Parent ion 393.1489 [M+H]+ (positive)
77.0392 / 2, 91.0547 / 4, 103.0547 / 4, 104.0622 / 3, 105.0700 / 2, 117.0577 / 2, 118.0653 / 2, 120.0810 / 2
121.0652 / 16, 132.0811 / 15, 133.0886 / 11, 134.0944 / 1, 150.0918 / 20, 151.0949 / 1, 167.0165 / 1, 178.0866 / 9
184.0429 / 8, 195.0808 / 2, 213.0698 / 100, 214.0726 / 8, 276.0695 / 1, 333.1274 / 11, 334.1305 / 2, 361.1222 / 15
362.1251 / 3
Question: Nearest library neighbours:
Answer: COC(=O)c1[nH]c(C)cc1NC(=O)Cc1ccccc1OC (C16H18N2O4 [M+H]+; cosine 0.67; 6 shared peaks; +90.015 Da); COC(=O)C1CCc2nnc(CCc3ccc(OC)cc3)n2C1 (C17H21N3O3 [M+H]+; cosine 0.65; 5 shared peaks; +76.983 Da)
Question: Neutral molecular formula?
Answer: C19H24N2O5S
Question: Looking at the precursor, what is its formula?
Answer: C19H25N2O5S+
Question: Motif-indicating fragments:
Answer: 91.0547 = benzyl/tropylium
Question: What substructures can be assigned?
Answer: amide, methoxy, sulfonamide, benzene ring
Question: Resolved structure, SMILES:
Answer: COc1cccc(C(OC)C(=O)N(C)C(C)c2cccc(S(N)(=O)=O)c2)c1
Question: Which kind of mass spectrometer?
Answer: Bruker timsTOF Pro 2
Question: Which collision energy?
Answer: stepped 20/40/60 eV
Question: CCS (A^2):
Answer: 269.6
